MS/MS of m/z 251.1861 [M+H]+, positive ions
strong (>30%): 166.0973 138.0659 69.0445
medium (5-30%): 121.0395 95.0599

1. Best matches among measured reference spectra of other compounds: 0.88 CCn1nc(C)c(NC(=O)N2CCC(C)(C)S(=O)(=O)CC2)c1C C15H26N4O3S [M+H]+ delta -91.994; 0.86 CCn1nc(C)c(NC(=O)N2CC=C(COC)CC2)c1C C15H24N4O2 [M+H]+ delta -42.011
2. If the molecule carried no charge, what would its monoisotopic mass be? 250.1794
3. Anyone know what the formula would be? C13H22N4O
4. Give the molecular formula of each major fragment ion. 166.0973 C8H12N3O+; 138.0659 C6H8N3O+; 69.0445 C3H5N2+
5. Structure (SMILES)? CCN(C(=O)Nc1c(C)nn(CC)c1C)C1CC1
6. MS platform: Orbitrap ID-X
7. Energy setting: NCE 60%
